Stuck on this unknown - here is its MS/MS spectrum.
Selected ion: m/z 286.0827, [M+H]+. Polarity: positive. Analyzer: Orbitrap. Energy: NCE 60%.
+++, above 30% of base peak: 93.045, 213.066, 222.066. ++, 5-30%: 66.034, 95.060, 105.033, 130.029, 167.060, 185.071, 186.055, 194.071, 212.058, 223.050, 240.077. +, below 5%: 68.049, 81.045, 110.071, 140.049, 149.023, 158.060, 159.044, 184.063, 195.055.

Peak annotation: 240.077 C13H10N3O2+, 222.066 C13H8N3O+, 194.071 C12H8N3+, 186.055 C11H8NO2+, 130.029 C8H4NO+, 105.033 C7H5O+, 93.045 C5H5N2+, 66.034 C4H4N+
State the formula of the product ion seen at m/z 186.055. C11H8NO2+
Neutral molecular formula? C14H11N3O4
Give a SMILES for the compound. O=C(O)C(Cc1cnc[nH]1)N1C(=O)c2ccccc2C1=O
Compound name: phathalic-anhydride L-histidine
